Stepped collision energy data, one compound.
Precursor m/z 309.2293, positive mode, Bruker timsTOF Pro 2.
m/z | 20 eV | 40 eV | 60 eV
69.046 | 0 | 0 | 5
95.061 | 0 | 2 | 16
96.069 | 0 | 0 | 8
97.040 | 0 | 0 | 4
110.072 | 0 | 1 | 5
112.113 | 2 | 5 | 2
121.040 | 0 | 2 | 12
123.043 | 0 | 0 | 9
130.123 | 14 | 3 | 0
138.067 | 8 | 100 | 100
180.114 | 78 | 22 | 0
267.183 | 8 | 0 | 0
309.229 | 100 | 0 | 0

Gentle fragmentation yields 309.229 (C16H29N4O2+) as the main ion, while stronger fragmentation makes 138.067 (C6H8N3O+) the main ion.
Q: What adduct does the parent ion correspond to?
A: [M+H]+
Q: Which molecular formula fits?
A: C16H28N4O2
Q: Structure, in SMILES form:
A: Cc1nn(C(C)C)c(C)c1NC(=O)N1CCC(C(C)O)CC1
